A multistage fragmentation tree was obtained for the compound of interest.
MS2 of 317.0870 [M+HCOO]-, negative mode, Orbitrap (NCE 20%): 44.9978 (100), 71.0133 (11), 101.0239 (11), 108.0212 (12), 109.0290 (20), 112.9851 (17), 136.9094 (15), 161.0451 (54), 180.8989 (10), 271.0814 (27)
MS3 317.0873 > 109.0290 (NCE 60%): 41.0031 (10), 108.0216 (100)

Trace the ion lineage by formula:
C13H17O9- -(C7H12O7)-> C6H5O2-
- So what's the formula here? C12H16O7
- Compound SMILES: OCC1OC(Oc2ccc(O)cc2)C(O)C(O)C1O
